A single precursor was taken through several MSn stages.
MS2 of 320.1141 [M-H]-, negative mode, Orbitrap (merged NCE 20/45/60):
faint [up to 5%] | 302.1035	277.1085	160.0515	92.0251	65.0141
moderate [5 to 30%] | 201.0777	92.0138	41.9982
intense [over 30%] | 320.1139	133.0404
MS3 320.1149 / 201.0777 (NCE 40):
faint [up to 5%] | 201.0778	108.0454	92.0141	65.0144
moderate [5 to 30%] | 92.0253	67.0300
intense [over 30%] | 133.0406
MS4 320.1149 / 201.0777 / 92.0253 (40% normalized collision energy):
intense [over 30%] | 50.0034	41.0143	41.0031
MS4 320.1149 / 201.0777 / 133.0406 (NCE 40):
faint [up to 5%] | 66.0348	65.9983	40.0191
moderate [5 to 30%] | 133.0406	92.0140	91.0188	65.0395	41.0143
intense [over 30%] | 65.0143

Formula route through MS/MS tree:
C17H14N5O2-, minus C7H5NO gives C10H9N4O-, minus C6H7NO gives C4H2N3-
C17H14N5O2-, minus C7H5NO gives C10H9N4O-, minus C3H4N2 gives C7H5N2O-
{"formula": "C17H15N5O2", "smiles": "NC(=O)c1ccccc1Nc1ccnc(Nc2cccc(O)c2)n1"}
